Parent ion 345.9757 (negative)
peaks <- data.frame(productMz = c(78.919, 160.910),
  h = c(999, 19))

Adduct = [M-H]-
Formula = C12H14BrNO4S
Fragments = 78.919 Br-
Diagnostic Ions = 78.919 = bromide
Smiles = O=C(O)CN(C(=O)c1sccc1Br)C1CCOCC1
Instrument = Bruker timsTOF Pro 2
Collision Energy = 60 eV
Ccs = 168.4
